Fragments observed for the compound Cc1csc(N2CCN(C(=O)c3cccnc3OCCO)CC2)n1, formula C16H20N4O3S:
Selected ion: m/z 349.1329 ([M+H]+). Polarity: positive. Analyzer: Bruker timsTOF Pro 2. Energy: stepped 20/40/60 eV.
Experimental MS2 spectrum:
94.029 20 C5H4NO+
122.024 75 C6H4NO2+
166.051 100 C8H8NO3+
349.133 62 C16H21N4O3S+
CCS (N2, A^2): 173.9
